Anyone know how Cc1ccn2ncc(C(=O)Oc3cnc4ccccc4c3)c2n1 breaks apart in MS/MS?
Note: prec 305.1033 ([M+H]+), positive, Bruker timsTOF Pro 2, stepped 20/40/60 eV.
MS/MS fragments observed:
INTENSE: [160.0511]
MODERATE: [105.0452,132.0561,305.1038]
FAINT: [78.0342]
